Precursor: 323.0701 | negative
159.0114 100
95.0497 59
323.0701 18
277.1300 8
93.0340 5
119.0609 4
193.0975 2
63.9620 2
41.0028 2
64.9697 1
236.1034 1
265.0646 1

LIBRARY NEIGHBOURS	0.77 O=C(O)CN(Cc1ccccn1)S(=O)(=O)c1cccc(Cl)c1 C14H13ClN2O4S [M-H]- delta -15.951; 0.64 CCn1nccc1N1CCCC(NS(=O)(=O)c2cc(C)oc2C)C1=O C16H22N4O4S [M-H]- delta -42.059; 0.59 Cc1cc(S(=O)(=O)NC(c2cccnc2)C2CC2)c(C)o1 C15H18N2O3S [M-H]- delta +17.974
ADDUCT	[M-H]-
NEUTRAL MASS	324.0780
FORMULA	C14H16N2O5S
SMILES	Cc1cc(S(=O)(=O)N(CC(=O)O)Cc2cccnc2)c(C)o1
INSTRUMENT	Orbitrap ID-X
COLLISION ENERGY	NCE 15/20/60 merged
